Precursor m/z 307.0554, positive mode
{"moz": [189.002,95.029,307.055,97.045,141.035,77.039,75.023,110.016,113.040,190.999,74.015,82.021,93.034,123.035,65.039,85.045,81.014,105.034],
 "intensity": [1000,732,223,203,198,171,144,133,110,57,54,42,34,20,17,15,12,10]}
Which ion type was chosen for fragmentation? [M+H]+
Possible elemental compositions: C8H17Cl2FN4OS (-1.0 ppm), C14H11FN2O3S (+2.2 ppm), C13H13ClF2O4 (+3.5 ppm); 78 CHNOPSFCl formulas within 10 ppm
Best-fit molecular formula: C14H11FN2O3S
Formula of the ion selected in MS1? C14H12FN2O3S+
Exercise: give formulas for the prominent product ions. 189.002 C7H6FO3S+, 97.045 C6H6F+, 95.029 C6H4F+, 77.039 C6H5+, 75.023 C6H3+
Characteristic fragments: 77.039 = phenyl
Structure, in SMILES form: c1nc2ccccc2n1S(=O)(=O)c1ccc(F)cc1OC
Which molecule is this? 1-(4-fluoro-2-methoxybenzenesulfonyl)-1H-1,3-benzodiazole
Instrument: Bruker timsTOF Pro 2
Energy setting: 20/40/60 eV combined
Collision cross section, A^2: 160.9
